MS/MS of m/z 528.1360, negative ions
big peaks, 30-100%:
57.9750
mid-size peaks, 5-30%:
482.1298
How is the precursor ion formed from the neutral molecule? [M+HCOO]-
Possible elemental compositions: C23H22FN5O4S (+0.3 ppm), C16H27F5N3O4PS (-0.4 ppm), C15H26N5O11P (+2.4 ppm), C17H33Cl2FNO7P (+4.6 ppm); 175 CHNOPSFCl formulas within 5 ppm
Molecular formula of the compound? C23H22FN5O4S
Determine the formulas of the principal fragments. 482.1298 C23H21FN5O4S-
Which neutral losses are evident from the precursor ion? CH2O2 (formic acid from the adduct) to 482.1298
Proposed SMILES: COc1ccc(NC(=O)C2CCN(C(=O)c3nnc(C(=O)Nc4ccc(F)cc4)s3)CC2)cc1
What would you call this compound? 1-{5-[(4-FLUOROPHENYL)CARBAMOYL]-1,3,4-THIADIAZOLE-2-CARBONYL}-N-(4-METHOXYPHENYL)PIPERIDINE-4-CARBOXAMIDE
Instrument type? Orbitrap ID-X
Which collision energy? NCE 20%
